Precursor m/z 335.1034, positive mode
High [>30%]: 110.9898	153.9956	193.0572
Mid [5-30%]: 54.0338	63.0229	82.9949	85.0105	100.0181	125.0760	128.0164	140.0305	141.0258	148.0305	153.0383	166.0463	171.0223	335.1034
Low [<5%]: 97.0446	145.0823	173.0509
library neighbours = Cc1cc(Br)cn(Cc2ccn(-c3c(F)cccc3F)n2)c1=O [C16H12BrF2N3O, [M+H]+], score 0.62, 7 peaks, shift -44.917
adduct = [M+H]+
neutral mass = 334.0963
formula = C14H17F3N2O2S
fragments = 171.0223 C6H7N2O2S+, 153.9956 C6H4NO2S+, 110.9898 C5H3OS+
rdbe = 6
smiles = NC(=O)c1ccc(C(=O)NCC2CCC(C(F)(F)F)CC2)s1
instrument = Orbitrap ID-X, MSn scans merged into one pseudo-MS2
collision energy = merged NCE 20/40/45/60
